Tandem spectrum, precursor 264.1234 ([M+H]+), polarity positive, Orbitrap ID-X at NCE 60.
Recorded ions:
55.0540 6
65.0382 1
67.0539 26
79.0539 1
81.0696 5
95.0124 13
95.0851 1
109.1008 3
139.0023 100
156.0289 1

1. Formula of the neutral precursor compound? C14H17NO4
2. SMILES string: O=C(O)c1ccc(C(=O)N2CC3CCCCC3C2)o1
